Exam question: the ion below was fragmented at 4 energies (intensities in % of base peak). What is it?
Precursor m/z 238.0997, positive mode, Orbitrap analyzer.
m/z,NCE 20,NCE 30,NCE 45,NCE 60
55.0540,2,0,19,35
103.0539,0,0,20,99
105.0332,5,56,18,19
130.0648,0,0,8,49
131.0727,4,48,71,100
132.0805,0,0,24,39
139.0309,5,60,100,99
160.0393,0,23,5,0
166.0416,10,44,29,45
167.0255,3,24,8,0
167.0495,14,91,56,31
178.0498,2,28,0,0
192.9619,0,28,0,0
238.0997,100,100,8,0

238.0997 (C13H17ClNO+) rules the low-energy spectrum, and 131.0727 (C9H9N+) rules the high-energy one.
1. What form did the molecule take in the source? [M+H-H2O]+
2. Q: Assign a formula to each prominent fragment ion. 167.0255 C9H8ClO+; 166.0416 C9H9ClN+; 139.0309 C8H8Cl+; 132.0805 C9H10N+; 131.0727 C9H9N+; 130.0648 C9H8N+; 105.0332 C7H5O+; 103.0539 C8H7+
3. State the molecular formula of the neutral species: C13H18ClNO2
4. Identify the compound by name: Radafaxine
5. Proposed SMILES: c1ccc(C2(O)OCC(C)(C)NC2C)cc1Cl
